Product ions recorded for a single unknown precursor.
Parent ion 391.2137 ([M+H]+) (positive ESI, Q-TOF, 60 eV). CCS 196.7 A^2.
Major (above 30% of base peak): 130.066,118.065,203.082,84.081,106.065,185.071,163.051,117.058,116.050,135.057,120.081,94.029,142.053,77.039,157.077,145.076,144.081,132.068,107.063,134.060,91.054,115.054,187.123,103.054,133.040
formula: C23H26N4O2
smiles: C12CCCN1Cc1ccccc1N(C(=O)c1cc(C)nc3onc(C(C)C)c13)C2
